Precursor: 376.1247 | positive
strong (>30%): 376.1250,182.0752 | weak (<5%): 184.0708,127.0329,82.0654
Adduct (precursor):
[M+H]+
Neutral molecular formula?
C17H18FN5O2S
Structural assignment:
Fc1ccc(OCc2noc(CN3CCN(c4nccs4)CC3)n2)cc1
What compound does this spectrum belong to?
1-({3-[(4-fluorophenoxy)methyl]-1,2,4-oxadiazol-5-yl}methyl)-4-(1,3-thiazol-2-yl)piperazine
Instrument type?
Bruker timsTOF Pro 2
Energy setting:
20 eV
CCS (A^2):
174.7
